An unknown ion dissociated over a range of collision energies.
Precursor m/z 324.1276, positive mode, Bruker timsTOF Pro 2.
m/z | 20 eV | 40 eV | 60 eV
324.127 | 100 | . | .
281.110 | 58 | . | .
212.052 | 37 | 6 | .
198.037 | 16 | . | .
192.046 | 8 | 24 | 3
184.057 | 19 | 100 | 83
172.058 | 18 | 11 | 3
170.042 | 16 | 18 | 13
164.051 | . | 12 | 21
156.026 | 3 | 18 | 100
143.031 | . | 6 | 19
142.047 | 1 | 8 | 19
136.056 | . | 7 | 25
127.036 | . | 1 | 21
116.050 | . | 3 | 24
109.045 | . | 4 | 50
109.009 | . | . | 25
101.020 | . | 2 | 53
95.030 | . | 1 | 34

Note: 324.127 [C14H16F2N5O2+] is the top peak at low CE, replaced by 156.026 [C7H4F2NO+] once the energy is high.
{"adduct": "[M+H]+", "fragments": "212.052 C10H8F2NO2+, 198.037 C9H6F2NO2+, 192.046 C10H7FNO2+, 184.057 C9H8F2NO+, 172.058 C8H8F2NO+, 170.042 C8H6F2NO+, 164.051 C9H7FNO+, 156.026 C7H4F2NO+", "formula": "C14H15F2N5O2", "smiles": "CC(C)c1nnnn1CC(=O)N1CCOc2c(F)ccc(F)c21"}
